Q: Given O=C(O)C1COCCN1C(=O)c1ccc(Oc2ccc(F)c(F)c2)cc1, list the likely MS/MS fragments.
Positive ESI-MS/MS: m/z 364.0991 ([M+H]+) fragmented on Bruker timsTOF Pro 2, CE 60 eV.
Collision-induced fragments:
127.036 [0.027], 151.036 [0.586], 157.045 [0.136] C11H6F+, 177.051 [1.000] C11H7F2+, 204.039 [0.034] C12H6F2O+, 233.041 [0.127] C13H7F2O2+
Collision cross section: 185.8
